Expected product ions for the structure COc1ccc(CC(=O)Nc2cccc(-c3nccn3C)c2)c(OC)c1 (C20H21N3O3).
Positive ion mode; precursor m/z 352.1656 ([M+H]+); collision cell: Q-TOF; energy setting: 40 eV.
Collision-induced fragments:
peaks = {121.065: 6, 151.076: 18, 173.096: 26, 174.103: 26, 200.082: 100, 352.166: 19}
Ion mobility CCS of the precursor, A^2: 193.1
